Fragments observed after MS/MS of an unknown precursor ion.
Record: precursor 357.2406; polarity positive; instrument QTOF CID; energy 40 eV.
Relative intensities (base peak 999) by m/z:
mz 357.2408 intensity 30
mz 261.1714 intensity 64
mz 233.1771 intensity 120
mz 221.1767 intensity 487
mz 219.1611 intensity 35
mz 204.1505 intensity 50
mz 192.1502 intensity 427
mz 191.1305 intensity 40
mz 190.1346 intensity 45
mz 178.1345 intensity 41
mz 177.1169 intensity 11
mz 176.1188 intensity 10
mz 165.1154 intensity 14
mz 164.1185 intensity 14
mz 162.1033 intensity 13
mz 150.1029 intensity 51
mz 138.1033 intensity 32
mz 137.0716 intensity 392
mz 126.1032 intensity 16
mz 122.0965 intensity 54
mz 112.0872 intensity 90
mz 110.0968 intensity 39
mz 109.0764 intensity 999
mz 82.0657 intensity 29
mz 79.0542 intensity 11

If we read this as [M+H]+, the neutral should be 357.2406 - 1.0073 = 356.2333 Da.
Mass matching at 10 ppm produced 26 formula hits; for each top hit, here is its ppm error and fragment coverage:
C16H29FN6O2 -0.8 ppm, 98%
C17H33N4O2P -2.2 ppm, 96%
C19H28N6O +2.4 ppm, 98%
Equal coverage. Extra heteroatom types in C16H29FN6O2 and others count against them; C19H28N6O stands (+2.4 ppm, RDBE 9).
Top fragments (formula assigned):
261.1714 C14H21N4O+, loss of C5H8N2
233.1771 C13H21N4+, loss of C6H8N2O
221.1767 C12H21N4+, loss of C7H8N2O
192.1502 C11H18N3+, loss of C8H11N3O
150.1029 C8H12N3+, loss of C11H17N3O
137.0716 C7H9N2O+, loss of C12H20N4
122.0965 C8H12N+, loss of C11H17N5O
112.0872 C5H10N3+, loss of C14H19N3O
109.0764 C6H9N2+, loss of C13H20N4O
Formula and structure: C19H28N6O; Cc1cc(C)n(CC(=O)N2CC(c3nc(C(C)C)n[nH]3)C(C3CC3)C2)n1
